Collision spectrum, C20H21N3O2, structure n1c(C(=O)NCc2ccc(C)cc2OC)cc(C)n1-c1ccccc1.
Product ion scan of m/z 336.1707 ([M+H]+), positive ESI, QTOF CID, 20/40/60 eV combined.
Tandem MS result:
77.0397,80 "C6H5+"; 79.0554,87 "C6H7+"; 103.0551,83 "C8H7+"; 105.0709,568 "C8H9+"; 107.0865,30 "C8H11+"; 135.0812,1000 "C9H11O+"; 142.0541,21 "C9H6N2+"; 185.0719,218 "C11H9N2O+"; 214.0982,53 "C12H12N3O+"; 319.1444,31 "C20H19N2O2+"
